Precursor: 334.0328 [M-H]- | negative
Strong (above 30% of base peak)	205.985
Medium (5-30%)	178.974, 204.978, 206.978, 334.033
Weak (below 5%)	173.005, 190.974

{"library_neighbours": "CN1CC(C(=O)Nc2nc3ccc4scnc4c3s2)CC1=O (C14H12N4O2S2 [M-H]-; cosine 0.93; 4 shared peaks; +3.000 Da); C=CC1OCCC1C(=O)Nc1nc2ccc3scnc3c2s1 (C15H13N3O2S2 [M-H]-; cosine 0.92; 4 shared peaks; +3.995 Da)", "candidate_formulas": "C14H5N7O4 (-0.7 ppm), C14H13N3O3S2 (+0.7 ppm), C9H16F2NO6PS (-1.0 ppm), C14H11ClFN5S (-2.1 ppm), C10H14Cl2F3N3O2 (-4.3 ppm); 95 CHNOPSFCl formulas within 10 ppm", "formula": "C14H13N3O3S2", "fragments": "205.985 C8H4N3S2-", "smiles": "O=C(COC1CCOC1)Nc1nc2ccc3scnc3c2s1", "instrument": "Bruker timsTOF Pro 2", "collision_energy": "40 eV", "ccs": "179.0"}
